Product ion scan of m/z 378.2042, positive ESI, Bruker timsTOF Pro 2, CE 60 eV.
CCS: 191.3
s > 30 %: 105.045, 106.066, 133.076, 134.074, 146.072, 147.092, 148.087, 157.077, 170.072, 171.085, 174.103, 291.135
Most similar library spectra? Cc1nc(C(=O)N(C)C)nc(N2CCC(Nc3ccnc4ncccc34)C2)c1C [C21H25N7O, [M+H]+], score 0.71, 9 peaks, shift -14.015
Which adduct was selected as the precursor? [M+H]+
So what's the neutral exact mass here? 377.1964
Formulas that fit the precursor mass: C20H23N7O (+1.4 ppm), C19H36ClNS2 (-2.2 ppm), C17H33ClN3O2P (-7.9 ppm), C13H30ClF2N5O3 (-9.5 ppm); 54 CHNOPSFCl formulas within 10 ppm
Which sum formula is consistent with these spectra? C20H23N7O
What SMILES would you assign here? CNC(=O)c1nc(C)c(C)c(N2CCC(Nc3ccnc4cnccc34)C2)n1
